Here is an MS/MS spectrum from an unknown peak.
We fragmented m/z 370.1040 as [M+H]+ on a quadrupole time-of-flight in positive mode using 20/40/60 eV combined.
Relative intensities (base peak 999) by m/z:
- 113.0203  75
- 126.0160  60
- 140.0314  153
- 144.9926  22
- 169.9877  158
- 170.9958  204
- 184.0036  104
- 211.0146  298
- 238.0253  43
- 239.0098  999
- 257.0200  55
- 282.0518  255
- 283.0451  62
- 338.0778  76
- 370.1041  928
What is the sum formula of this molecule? C16H17F2N3O3S. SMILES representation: COCC1CN(C(=O)c2csc(Nc3cc(F)cc(F)c3)n2)CCO1.
